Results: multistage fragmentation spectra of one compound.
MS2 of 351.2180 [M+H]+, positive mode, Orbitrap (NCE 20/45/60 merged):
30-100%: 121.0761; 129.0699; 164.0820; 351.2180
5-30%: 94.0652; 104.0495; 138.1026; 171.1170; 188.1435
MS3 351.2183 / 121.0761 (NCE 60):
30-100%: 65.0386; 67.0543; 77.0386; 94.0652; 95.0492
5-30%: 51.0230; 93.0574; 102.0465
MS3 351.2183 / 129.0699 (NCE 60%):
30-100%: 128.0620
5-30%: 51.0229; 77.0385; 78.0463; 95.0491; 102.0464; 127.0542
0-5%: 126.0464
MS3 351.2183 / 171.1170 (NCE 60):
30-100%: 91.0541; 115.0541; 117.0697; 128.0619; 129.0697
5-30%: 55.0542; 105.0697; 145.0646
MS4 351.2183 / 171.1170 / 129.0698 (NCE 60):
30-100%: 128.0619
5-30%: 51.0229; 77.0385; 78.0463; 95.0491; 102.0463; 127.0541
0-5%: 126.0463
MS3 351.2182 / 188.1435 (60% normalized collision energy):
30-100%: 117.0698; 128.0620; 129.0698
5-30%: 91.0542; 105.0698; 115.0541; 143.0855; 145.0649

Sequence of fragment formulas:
C21H27N4O+, minus C14H18N2O gives C7H9N2+
C21H27N4O+, minus C11H18N4O gives C10H9+
C21H27N4O+, minus C8H12N4O gives C13H15+, minus C3H6 gives C10H9+
C21H27N4O+, minus C8H9N3O gives C13H18N+
- What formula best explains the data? C21H26N4O
- Library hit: 1-(4,5,6,7-tetrahydro-1H-1,3-benzodiazol-5-yl)-3-{tricyclo[8.2.1.0,3,8]trideca-3,5,7-trien-13-yl}urea
- Resolved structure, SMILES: O=C(NC1CCc2nc[nH]c2C1)NC1C2CCC1Cc1ccccc1C2
